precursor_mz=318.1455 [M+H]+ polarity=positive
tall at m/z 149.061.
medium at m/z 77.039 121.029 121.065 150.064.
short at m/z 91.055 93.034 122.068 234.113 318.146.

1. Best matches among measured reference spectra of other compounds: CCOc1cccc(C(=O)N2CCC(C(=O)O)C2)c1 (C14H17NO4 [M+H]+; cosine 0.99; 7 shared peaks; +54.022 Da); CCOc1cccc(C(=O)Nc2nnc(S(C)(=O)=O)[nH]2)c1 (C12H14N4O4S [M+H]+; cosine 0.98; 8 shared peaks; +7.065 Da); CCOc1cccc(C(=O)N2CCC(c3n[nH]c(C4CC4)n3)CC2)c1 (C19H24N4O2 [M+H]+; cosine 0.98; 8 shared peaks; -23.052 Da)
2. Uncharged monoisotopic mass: 317.1376
3. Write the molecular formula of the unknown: C16H19N3O4
4. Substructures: amide; benzene ring; morpholine
5. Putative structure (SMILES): CCOc1cccc(C(=O)N2CCOCC2c2nnc(C)o2)c1
6. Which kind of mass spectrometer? Bruker timsTOF Pro 2
7. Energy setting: stepped 20/40/60 eV
8. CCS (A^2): 176.3
